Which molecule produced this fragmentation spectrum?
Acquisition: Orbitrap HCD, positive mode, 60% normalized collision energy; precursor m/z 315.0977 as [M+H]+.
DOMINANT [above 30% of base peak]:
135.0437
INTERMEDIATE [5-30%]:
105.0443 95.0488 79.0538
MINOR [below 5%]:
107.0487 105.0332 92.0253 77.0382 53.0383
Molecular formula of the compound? C16H14N2O5. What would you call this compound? N-(3,5-dioxo-10-oxa-4-azatricyclo[5.2.1.0~2,6~]dec-8-en-4-yl)-2-methoxybenzamide. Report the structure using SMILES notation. COc1ccccc1C(=O)NN1C(=O)C2C3C=CC(O3)C2C1=O.
